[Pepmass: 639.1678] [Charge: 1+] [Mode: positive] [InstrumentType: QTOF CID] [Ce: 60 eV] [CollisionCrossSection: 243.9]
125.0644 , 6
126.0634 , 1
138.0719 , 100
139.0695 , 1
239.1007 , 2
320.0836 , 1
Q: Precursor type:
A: [2M+H]+
Q: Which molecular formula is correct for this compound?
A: C15H14FN3O2S
Q: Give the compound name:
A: 3-{[(4-fluorophenyl)(methyl)amino]methyl}-2H-1lambda6,2,4-benzothiadiazine-1,1-dione
Q: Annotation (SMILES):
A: c1(N(C)CC2=Nc3ccccc3S(=O)(=O)N2)ccc(F)cc1
